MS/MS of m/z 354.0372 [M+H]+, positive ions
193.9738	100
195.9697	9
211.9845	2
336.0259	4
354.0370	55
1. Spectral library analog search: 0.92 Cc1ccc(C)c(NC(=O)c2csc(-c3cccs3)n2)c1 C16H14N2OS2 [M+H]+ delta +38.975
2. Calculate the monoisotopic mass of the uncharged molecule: 353.0293
3. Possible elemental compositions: C17H11N3O2S2 (+1.9 ppm), C12H12ClN7S2 (+4.3 ppm), C10H8N7O6P (+7.2 ppm), C14H12F5NS2 (-9.1 ppm); 132 CHNOPSFCl formulas within 10 ppm
4. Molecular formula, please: C17H11N3O2S2
5. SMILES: O=C(Nc1cccc(-c2ncco2)c1)c1csc(-c2cccs2)n1
6. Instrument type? Bruker timsTOF Pro 2
7. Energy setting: 20 eV
8. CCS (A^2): 187.3
